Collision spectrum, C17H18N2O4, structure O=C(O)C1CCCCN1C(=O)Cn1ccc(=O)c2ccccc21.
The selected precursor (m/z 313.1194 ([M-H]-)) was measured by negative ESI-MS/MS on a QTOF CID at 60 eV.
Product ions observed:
102.034	5
128.051	16	C9H6N-
128.072	41	C6H10NO2-
144.045	100	C9H6NO-
155.038	3
156.046	3	C10H6NO-
184.040	41	C11H6NO2-
CCS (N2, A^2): 175.8
